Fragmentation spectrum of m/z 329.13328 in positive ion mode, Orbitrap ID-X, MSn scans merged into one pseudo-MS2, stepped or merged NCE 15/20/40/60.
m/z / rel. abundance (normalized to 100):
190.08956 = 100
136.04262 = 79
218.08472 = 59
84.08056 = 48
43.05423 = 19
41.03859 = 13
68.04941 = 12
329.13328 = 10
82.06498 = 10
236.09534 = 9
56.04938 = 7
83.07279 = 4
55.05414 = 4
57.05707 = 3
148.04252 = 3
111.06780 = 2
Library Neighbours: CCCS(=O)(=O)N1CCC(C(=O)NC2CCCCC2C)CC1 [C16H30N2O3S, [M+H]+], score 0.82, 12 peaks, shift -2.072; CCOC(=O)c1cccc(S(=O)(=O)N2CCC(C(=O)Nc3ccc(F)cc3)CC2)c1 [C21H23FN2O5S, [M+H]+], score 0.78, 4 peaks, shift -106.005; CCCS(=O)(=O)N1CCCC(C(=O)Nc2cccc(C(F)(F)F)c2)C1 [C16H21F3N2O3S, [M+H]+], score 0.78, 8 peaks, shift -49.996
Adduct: [M+H]+
Neutral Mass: 328.1257
Formula: C15H21FN2O3S
Rdbe: 6
Smiles: CCCS(=O)(=O)N1CCC(C(=O)Nc2ccccc2F)CC1
